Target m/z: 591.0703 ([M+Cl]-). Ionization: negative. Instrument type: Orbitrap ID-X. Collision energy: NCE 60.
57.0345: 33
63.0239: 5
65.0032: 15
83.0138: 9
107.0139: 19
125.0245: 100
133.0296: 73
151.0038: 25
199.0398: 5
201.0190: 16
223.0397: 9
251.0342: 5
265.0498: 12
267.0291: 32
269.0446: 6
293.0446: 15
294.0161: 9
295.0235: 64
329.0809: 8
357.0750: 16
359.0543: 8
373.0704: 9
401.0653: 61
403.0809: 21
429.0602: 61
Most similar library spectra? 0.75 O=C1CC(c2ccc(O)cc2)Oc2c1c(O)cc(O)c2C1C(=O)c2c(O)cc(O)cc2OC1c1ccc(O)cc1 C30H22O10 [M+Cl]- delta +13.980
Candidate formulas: C30H20O11 (+0.6 ppm), C17H25ClF4N4O8S (-1.6 ppm), C20H27ClFN2O11P (-2.9 ppm), C19H13F5N10O5 (+3.3 ppm), C24H22ClFN8OS2 (-3.9 ppm); 404 CHNOPSFCl formulas within 5 ppm
Composition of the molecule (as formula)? C30H20O11
Q: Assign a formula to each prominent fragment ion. 267.0291 C15H7O5-, 133.0296 C8H5O2-, 125.0245 C6H5O3-
Class-specific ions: 151.0038 = flavonoid A-ring RDA ion (1,3A-)
Compound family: Phenylpropanoids and polyketides > Flavonoids > Biflavonoids and polyflavonoids
Which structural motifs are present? ketone; phenol; benzene ring
Structure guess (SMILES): O=C1c2c(O)cc(O)cc2OC(c2ccc(O)c(O)c2)C1c1c(O)cc(O)c2c(=O)cc(-c3ccc(O)cc3)oc12
Can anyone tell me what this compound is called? 3'-Hydroxy-Volkensiflavon
